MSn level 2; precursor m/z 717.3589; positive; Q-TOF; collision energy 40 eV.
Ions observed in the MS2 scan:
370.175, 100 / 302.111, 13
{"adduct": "[2M+Na]+", "formula": "C18H25N3O4", "fragments": "370.175 C18H25N3NaO4+, 302.111 C13H17N3NaO4+", "rdbe": "8", "smiles": "CC(=O)N1CCOCC1C(=O)NCc1cccnc1OC1CCCC1"}
